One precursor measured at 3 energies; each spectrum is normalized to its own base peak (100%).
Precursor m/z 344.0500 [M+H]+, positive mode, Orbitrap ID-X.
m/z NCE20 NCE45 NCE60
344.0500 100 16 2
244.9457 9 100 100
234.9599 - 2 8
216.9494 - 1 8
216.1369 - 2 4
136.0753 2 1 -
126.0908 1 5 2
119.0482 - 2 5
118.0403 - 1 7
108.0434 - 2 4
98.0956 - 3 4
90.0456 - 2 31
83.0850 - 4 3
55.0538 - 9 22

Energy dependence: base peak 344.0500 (C14H19INO+) at low CE -> 244.9457 (C8H6IO+) at high CE.
FORMULA: C14H18INO
NAME: 1-(3-iodo-4-methylbenzoyl)azepane
SMILES: Cc1ccc(C(=O)N2CCCCCC2)cc1I
